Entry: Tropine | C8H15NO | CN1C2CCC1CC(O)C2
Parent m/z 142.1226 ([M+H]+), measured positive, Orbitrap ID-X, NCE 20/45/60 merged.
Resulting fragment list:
strong (>30%): 96.080 [C6H10N+] 142.122 [C8H16NO+]
medium (5-30%): 67.054 [C5H7+] 93.069 [C7H9+] 124.112 [C8H14N+]
weak (<5%): 42.034 [C2H4N+] 68.049 [C4H6N+] 70.065 [C4H8N+] 82.065 [C5H8N+] 91.054 [C7H7+] 94.065 [C6H8N+] 98.096 [C6H12N+]
